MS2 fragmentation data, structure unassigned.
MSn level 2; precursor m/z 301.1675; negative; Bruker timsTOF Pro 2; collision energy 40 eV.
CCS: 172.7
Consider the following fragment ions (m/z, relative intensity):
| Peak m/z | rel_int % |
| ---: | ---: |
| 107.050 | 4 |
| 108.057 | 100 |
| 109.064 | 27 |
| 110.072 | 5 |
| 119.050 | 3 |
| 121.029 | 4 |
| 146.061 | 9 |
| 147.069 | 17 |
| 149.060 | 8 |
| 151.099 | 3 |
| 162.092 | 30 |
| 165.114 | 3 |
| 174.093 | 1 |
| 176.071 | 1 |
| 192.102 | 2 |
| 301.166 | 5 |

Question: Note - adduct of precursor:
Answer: [M-H]-
Question: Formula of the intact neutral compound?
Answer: C16H22N4O2
Question: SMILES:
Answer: COc1cccc(C2CN(C(C)c3nc(C)n[nH]3)CCO2)c1
